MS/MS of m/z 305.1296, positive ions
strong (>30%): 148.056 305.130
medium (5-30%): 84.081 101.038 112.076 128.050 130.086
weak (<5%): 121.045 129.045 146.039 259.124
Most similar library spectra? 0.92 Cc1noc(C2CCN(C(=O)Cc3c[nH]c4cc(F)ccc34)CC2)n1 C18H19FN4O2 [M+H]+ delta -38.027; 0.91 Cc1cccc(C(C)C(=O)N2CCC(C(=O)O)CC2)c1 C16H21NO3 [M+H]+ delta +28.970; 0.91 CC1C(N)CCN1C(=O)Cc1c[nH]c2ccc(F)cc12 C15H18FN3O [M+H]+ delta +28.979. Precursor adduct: [M+H]+. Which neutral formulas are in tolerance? C16H17FN2O3 (0.0 ppm), C11H20N4O4S (+5.9 ppm), C14H17ClN6 (+6.6 ppm); 44 CHNOPSFCl formulas within 10 ppm. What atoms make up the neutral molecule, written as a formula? C16H17FN2O3. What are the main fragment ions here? 148.056 C9H7FN+, 130.086 C6H12NO2+, 84.081 C5H10N+. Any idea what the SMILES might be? CC1(C(=O)O)CCN(C(=O)Cc2c[nH]c3cc(F)ccc23)C1. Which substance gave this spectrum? 1-[2-(6-fluoro-1H-indol-3-yl)acetyl]-3-methylpyrrolidine-3-carboxylic acid. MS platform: Bruker timsTOF Pro 2. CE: stepped 20/40/60 eV. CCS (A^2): 171.4.
